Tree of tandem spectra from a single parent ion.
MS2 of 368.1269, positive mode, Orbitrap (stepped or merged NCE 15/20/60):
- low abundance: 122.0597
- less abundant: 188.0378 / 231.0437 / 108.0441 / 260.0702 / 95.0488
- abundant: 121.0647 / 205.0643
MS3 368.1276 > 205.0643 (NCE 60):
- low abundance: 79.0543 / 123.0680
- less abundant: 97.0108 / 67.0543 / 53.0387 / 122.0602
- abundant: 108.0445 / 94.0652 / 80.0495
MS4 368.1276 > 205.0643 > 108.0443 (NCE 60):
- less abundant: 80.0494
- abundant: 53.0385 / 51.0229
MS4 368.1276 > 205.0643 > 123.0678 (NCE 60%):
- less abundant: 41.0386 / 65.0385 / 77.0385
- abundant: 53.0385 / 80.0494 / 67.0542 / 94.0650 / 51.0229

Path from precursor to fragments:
C16H22N3O5S+ -(C9H9NO2)-> C7H13N2O3S+ -(CH7NO2S)-> C6H6NO+
C16H22N3O5S+ -(C9H9NO2)-> C7H13N2O3S+ -(H4NO2S)-> C7H9NO+
adduct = [M+H]+
formula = C16H21N3O5S
smiles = COc1ccc(CNC(=O)N2CC3(C2)C(C(N)=O)CCS3(=O)=O)cc1
name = N2-[(4-methoxyphenyl)methyl]-5,5-dioxo-5lambda6-thia-2-azaspiro[3.4]octane-2,8-dicarboxamide
